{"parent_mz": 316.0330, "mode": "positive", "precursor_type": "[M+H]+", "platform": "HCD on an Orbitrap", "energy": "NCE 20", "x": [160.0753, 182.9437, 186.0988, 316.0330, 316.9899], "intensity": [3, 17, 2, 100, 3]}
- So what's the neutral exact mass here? 315.0259
- Candidate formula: C16H14BrNO
- Fragment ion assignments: 182.9437 C7H4BrO+; 160.0753 C10H10NO+
- Interpret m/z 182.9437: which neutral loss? C9H11N
- Functional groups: amide, benzene ring, aryl bromide
- Inferred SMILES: O=C(c1ccccc1Br)N1CCCc2ccccc21
- What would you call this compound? 1-(2-bromobenzoyl)-1,2,3,4-tetrahydroquinoline
